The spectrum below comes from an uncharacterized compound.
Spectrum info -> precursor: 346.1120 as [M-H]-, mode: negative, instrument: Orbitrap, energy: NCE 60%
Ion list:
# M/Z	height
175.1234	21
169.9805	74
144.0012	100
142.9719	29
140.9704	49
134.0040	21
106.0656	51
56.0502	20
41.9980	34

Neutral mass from [M-H]-: 346.1120 + 1.0073 = 347.1193 Da.
36 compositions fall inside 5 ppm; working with C18H19ClFN3O (-2.3 ppm; RDBE 10).
Can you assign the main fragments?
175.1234 C11H15N2-, loss of C7H3ClFNO
144.0012 C6H4ClFN-, loss of C12H14N2O
134.0040 C7HFNO-, loss of C11H17ClN2
106.0656 C7H8N-, loss of C11H10ClFN2O
56.0502 C3H6N-, loss of C15H12ClFN2O
41.9980 CNO-, loss of C17H18ClFN2; cyanate
Structural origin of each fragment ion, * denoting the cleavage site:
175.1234 *N1CCN(c2ccccc2C)CC1
144.0012 *Nc1ccc(F)c(Cl)c1
134.0040 *C(=O)Nc1ccc(F)c(*)c1
106.0656 *N(*)c1ccccc1C
Result: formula C18H19ClFN3O, SMILES Clc1cc(NC(=O)N2CCN(c3ccccc3C)CC2)ccc1F
